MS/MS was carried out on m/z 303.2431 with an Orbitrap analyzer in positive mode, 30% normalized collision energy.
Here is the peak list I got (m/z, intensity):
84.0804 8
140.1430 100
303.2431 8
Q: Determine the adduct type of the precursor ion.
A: [M+H]+
Q: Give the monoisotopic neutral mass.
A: 302.2358
Q: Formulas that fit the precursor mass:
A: C19H30N2O (0.0 ppm), C16H31FN2O2 (-3.7 ppm)
Q: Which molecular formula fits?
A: C19H30N2O
Q: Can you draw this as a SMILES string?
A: Cc1cc(C)c(NC(=O)C2CCCN2CCC(C)C)c(C)c1
Q: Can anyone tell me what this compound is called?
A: 1-isopentyl-N-mesityl-2-pyrrolidinecarboxamide
